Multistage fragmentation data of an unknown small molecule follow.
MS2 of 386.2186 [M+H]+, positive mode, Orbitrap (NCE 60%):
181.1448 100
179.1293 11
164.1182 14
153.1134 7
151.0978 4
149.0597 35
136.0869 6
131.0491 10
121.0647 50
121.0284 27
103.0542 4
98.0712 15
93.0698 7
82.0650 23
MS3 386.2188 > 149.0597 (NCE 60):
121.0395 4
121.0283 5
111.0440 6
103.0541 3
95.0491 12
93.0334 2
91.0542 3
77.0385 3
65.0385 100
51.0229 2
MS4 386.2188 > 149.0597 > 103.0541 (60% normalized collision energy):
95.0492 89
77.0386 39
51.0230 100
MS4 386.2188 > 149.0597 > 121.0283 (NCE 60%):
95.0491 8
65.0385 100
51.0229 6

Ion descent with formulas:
C20H28N5O3+ -(C11H19N5O)-> C9H9O2+ -(CH2O2)-> C8H7+
C20H28N5O3+ -(C11H19N5O)-> C9H9O2+ -(C2H4)-> C7H5O2+
What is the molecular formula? C20H27N5O3
Can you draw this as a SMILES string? N(CC(=O)N1CCC(c2nncn2CC)CC1)C(=O)c1ccccc1OCC
